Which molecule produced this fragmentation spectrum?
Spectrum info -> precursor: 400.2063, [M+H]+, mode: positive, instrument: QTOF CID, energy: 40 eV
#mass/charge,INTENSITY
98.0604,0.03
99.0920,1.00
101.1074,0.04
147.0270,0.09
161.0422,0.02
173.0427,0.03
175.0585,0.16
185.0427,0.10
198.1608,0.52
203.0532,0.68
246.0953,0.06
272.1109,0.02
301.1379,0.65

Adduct [M+H]+ -> M = 400.2063 - 1.0073 = 399.1990 Da
76 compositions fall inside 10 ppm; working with C22H29N3O2S (+2.4 ppm; RDBE 10).
Top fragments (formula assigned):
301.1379 C17H21N2OS+, loss of C5H9NO
246.0953 C14H16NOS+, loss of C8H14N2O
203.0532 C12H11OS+, loss of C10H19N3O
198.1608 C10H20N3O+, loss of C12H10OS
185.0427 C12H9S+, loss of C10H21N3O2
175.0585 C11H11S+, loss of C11H19N3O2
147.0270 C9H7S+, loss of C13H23N3O2
101.1074 C5H13N2+, loss of C17H17NO2S
99.0920 C5H11N2+, loss of C17H19NO2S
Candidate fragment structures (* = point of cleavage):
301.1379 *CN1CCN(C(=O)CCCc2csc3ccccc23)CC1
203.0532 *C(=O)CCCc1csc2ccccc12
198.1608 *N1CCN(CC(=O)N2CCCC2)CC1
175.0585 *CCCc1csc2ccccc12
Conclusion: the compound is O=C(CCCc1csc2ccccc12)N1CCN(CC(=O)N2CCCC2)CC1, formula C22H29N3O2S.
